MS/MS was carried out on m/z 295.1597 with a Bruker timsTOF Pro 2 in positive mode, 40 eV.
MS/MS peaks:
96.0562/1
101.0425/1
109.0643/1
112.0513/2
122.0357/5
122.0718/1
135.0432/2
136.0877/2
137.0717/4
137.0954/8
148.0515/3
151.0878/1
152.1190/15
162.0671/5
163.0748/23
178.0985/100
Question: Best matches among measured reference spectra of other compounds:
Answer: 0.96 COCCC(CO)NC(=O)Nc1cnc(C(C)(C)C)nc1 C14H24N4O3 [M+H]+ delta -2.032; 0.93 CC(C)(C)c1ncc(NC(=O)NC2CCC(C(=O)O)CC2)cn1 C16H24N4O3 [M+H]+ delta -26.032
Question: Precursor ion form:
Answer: [M+H]+
Question: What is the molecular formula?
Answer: C14H22N4OS
Question: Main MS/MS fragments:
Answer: 178.0985 C9H12N3O+, 163.0748 C8H9N3O+, 162.0671 C8H8N3O+, 152.1190 C8H14N3+, 122.0357 C5H4N3O+
Question: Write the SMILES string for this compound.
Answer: CC(C)(C)c1ncc(NC(=O)NCC2(SC)CC2)cn1
